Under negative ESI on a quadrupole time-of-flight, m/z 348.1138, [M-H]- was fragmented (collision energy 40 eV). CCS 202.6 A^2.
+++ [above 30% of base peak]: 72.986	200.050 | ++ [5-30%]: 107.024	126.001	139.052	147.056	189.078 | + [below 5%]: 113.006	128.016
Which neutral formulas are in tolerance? C15H19N5O3S (+0.6 ppm), C10H22F3N5OS2 (-2.0 ppm), C13H24N3O4PS (-4.1 ppm); 76 CHNOPSFCl formulas within 10 ppm
Which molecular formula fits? C15H19N5O3S
Interpreted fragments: 200.050 C7H10N3O2S-, 147.056 C8H7N2O-
2D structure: COC(=O)CCCc1nnc(NC(=O)NCc2ncccc2C)s1
